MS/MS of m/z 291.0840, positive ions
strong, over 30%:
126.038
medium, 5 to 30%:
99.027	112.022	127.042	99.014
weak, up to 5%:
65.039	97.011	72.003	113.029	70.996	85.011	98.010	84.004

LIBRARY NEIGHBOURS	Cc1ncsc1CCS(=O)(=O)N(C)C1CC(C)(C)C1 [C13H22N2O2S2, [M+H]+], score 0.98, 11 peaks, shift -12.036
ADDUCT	[M+H]+
CANDIDATE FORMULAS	C11H18N2O3S2 (+2.9 ppm), C16H12F2O3 (+4.4 ppm), C10H14N2O8 (+5.9 ppm), C11H13ClF2N4O (+7.3 ppm); 52 CHNOPSFCl formulas within 10 ppm
FORMULA	C11H18N2O3S2
SMILES	Cc1ncsc1CCS(=O)(=O)N1CCC(O)CC1
NAME	1-[2-(4-methyl-1,3-thiazol-5-yl)ethanesulfonyl]piperidin-4-ol
INSTRUMENT	Bruker timsTOF Pro 2
COLLISION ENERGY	60 eV
CCS	166.2
